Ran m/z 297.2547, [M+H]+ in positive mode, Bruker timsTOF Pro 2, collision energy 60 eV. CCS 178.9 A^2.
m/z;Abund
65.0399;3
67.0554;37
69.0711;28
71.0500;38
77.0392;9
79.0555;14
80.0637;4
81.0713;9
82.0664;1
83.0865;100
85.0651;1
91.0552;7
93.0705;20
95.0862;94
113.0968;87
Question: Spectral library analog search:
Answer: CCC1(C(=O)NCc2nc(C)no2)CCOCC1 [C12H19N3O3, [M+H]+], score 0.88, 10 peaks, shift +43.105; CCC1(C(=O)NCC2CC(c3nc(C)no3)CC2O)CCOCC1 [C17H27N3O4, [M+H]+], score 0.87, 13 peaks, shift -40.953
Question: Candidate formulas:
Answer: C17H32N2O2 (+3.5 ppm), C12H30F2N6 (-8.7 ppm), C10H29FN8O (+8.7 ppm)
Question: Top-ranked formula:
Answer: C17H32N2O2
Question: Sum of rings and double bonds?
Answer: 3
Question: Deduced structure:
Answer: CC1CC(C)CC(CNC(=O)NCC2CCOCC2C)C1
